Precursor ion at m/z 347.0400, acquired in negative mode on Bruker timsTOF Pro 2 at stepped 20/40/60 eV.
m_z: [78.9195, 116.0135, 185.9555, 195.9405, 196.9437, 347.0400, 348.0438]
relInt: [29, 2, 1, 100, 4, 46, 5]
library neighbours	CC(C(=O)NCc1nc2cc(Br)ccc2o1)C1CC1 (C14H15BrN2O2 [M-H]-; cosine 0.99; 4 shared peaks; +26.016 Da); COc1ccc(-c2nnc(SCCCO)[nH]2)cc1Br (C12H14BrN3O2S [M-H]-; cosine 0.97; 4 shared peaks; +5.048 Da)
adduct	[M-H]-
formula	C16H17BrN2O2
smiles	O=C(NCc1nc2cc(Br)ccc2o1)C(C1CC1)C1CC1
